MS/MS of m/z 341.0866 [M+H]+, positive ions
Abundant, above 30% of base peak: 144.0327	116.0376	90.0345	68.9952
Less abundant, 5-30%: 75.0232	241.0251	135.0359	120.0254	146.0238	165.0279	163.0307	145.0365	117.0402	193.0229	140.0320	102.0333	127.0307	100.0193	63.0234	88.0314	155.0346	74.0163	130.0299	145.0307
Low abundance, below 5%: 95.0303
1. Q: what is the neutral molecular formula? C14H11F3N4O3
2. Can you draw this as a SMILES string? COC(C)c1noc(-c2ccc(-c3noc(C(F)(F)F)n3)cc2)n1
3. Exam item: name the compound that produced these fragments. 3-(1-methoxyethyl)-5-{4-[5-(trifluoromethyl)-1,2,4-oxadiazol-3-yl]phenyl}-1,2,4-oxadiazole
4. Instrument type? Bruker timsTOF Pro 2
5. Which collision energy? 60 eV
6. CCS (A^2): 176.9
